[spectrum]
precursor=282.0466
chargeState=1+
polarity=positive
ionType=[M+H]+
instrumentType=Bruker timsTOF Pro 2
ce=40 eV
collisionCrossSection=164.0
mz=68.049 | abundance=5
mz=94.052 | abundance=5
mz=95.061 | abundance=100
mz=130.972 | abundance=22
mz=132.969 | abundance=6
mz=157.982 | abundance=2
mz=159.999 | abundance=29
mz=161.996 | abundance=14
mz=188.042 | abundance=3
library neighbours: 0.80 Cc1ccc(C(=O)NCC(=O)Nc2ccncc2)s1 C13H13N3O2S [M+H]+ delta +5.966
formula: C12H12ClN3OS
fragments: 159.999 C6H7ClNS+, 130.972 C5H4ClS+, 95.061 C5H7N2+
smiles: n1cc(C(=O)N(C)Cc2ccc(Cl)s2)ncc1C
